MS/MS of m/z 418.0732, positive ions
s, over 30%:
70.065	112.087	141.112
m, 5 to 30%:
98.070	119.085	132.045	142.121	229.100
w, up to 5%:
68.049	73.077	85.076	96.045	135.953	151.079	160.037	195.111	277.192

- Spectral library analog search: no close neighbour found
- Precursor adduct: [M+H]+
- Mass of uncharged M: 417.0647
- Elemental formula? C20H17Cl2N3O3
- Identify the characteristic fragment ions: 70.065 = pyrrolinium (proline/pyrrolidine immonium)
- Rings/DBs: 13
- Substructures: amide, benzene ring, pyrrolidine, aryl chloride
- Which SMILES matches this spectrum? O=C(Nc1ccc(Cl)cc1Cl)C1CCCN1C(=O)Cc1noc2ccccc12
- Which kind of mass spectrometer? Bruker timsTOF Pro 2
- Energy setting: 40 eV
- CCS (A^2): 205.7
